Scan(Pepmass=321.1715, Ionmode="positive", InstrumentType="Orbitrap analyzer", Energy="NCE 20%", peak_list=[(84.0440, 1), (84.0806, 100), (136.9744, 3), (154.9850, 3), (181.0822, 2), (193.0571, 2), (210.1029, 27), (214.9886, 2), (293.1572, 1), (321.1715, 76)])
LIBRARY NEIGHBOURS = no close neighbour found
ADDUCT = [M+H]+
NEUTRAL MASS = 320.1637
CANDIDATE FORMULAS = C11H22ClFN8 (+0.7 ppm), C19H20N4O (+1.6 ppm), C16H21FN4O2 (-2.0 ppm), C15H28O5S (-4.8 ppm); 16 CHNOPSFCl formulas within 5 ppm
FORMULA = C19H20N4O
FRAGMENTS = 210.1029 C13H12N3+, 84.0806 C5H10N+
SMILES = CN1CCCC1C(=O)Nc1ccc(-c2nc3ccccc3[nH]2)cc1
